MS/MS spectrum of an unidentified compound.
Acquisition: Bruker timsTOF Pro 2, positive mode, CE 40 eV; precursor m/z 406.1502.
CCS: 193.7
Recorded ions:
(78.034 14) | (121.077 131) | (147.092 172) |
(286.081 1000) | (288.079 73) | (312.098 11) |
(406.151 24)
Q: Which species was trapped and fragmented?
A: [M+H]+
Q: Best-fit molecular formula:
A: C22H20FN5S
Q: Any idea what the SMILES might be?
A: Cc1sc2ncnc(N3CCN(c4ccccn4)CC3)c2c1-c1ccc(F)cc1
Q: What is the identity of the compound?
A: 1-[5-(4-fluorophenyl)-6-methylthieno[2,3-d]pyrimidin-4-yl]-4-(pyridin-2-yl)piperazine
